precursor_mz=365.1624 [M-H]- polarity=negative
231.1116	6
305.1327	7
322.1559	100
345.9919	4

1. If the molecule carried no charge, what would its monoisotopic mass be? 366.1692
2. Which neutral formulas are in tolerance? C20H22N4O3 (+1.3 ppm), C17H26ClF3N2O (+3.0 ppm), C8H22F4N10S (+3.0 ppm), C17H29ClF2N2S (-3.1 ppm), C10H25F3N6O3S (+9.8 ppm); 67 CHNOPSFCl formulas within 10 ppm
3. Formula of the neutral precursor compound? C20H22N4O3
4. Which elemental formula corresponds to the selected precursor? C20H21N4O3-
5. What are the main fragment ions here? 322.1559 C19H20N3O2-, 231.1116 C13H15N2O2-
6. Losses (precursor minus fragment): CHNO (isocyanic acid) to 322.1559
7. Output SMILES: NC(=O)NC(Cc1ccccc1)C(=O)NC1CCN(c2ccccc2)C1=O
8. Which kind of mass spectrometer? Bruker timsTOF Pro 2
9. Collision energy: 20/40/60 eV combined
10. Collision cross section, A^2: 198.0
